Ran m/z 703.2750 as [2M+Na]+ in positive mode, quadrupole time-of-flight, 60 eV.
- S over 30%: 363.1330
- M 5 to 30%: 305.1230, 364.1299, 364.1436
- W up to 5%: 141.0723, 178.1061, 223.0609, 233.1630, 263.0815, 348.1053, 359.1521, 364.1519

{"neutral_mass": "340.1423", "formula": "C19H20N2O4", "fragments": "263.0815 C16H11N2O2+", "smiles": "c12ccc(NC(=O)c3cc(OC)ccc3OC)cc1CCC(=O)N2C", "name": "2,5-dimethoxy-N-(1-methyl-2-oxo-1,2,3,4-tetrahydroquinolin-6-yl)benzamide"}
